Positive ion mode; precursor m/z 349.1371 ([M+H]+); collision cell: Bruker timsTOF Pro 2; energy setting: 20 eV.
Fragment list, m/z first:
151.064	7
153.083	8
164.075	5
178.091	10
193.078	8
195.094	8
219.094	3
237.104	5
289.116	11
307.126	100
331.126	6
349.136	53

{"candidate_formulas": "C21H20N2OS (+0.5 ppm), C19H22FO3P (+2.2 ppm), C18H18F2N2O3 (+3.7 ppm), C8H16F4N8O3 (+4.8 ppm); 86 CHNOPSFCl formulas within 10 ppm", "formula": "C18H18F2N2O3", "fragments": "331.126 C18H17F2N2O2+; 307.126 C16H17F2N2O2+; 289.116 C16H15F2N2O+; 193.078 C10H10FN2O+", "neutral_losses": "H2O (water) to 331.126", "smiles": "O=C1CCN(CC(O)COc2ccc(F)cc2)c2ccc(F)cc2N1"}
